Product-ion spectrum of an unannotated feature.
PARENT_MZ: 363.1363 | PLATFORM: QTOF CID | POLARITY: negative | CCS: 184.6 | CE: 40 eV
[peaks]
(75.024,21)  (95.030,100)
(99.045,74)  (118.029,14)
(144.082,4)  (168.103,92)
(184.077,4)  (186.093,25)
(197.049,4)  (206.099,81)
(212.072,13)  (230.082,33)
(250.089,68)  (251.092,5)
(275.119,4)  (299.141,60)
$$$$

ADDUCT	[M-H]-
FORMULA	C18H21FN2O5
SMILES	O=C(O)c1ccc(C(=O)N2CCCC(C(=O)N3CCOCC3)C2)c(F)c1
NAME	3-fluoro-4-[3-(morpholine-4-carbonyl)piperidine-1-carbonyl]benzoic acid
